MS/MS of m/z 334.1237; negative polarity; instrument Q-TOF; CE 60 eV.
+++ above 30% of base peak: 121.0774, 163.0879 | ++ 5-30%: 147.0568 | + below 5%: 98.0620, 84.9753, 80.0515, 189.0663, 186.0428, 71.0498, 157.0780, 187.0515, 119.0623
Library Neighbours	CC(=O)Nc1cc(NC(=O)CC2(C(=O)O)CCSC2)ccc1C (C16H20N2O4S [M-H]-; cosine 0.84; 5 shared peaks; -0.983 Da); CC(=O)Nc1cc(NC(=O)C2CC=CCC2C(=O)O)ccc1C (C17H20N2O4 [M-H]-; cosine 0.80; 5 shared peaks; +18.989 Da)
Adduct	[M-H]-
Neutral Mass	335.1304
Formula	C16H21N3O3S
Fragments	163.0879 C9H11N2O-, 147.0568 C8H7N2O-, 121.0774 C7H9N2-, 98.0620 C5H8NO-, 84.9753 C3HOS-
Smiles	CCC(=O)N1CSCC1C(=O)Nc1cc(NC(C)=O)ccc1C
